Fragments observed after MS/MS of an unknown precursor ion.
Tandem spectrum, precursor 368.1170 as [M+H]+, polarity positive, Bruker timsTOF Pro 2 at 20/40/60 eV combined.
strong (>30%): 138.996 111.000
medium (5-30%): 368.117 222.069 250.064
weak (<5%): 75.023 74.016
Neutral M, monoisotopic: 367.1088. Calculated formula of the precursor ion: C20H19ClN3O2+. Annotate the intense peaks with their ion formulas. 250.064 C13H13ClNO2+; 222.069 C12H13ClNO+; 138.996 C7H4ClO+; 111.000 C6H4Cl+. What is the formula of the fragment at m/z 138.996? C7H4ClO+. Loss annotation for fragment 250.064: C7H6N2. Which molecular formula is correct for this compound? C20H18ClN3O2. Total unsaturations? 13. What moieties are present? amide; nitrile; benzene ring; piperidine; aryl chloride. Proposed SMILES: c1cc(Cl)ccc1C(=O)N1CCC(C(=O)Nc2ccc(C#N)cc2)CC1.
